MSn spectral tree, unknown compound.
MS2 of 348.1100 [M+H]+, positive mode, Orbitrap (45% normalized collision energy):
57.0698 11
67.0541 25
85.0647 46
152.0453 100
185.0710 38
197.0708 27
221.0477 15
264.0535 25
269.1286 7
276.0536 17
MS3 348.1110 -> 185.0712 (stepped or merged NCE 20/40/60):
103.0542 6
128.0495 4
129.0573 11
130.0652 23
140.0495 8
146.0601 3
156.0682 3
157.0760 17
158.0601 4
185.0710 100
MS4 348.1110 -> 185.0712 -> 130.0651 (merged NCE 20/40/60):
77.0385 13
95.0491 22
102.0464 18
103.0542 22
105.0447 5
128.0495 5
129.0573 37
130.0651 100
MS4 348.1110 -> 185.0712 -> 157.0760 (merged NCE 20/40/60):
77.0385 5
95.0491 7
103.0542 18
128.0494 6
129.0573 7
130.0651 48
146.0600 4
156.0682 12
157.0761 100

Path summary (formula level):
C17H19ClN3O3+ -(C6H10ClNO2)-> C11H9N2O+ -(C2HNO)-> C9H8N+
C17H19ClN3O3+ -(C6H10ClNO2)-> C11H9N2O+ -(CO)-> C10H9N2+
FORMULA: C17H18ClN3O3
SMILES: O=C1NC2=C(C(=O)N(CC3CCCO3)C2)C(c2ccccc2Cl)N1
